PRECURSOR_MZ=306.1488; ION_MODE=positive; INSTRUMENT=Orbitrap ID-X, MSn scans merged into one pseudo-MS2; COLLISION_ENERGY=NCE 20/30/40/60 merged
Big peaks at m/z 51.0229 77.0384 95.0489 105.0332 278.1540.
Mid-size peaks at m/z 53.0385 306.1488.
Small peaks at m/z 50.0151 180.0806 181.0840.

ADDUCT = [M+H-H2O]+
CANDIDATE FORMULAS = C20H21NO3 (-0.2 ppm), C12H22F5NO3 (+0.3 ppm), C18H23F2NS (+0.5 ppm), C10H19F2N7O3 (+1.1 ppm); 18 CHNOPSFCl formulas within 5 ppm
FORMULA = C20H21NO3
SMILES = O=C(OC1(C(=O)Nc2ccccc2)CCCCC1)c1ccccc1
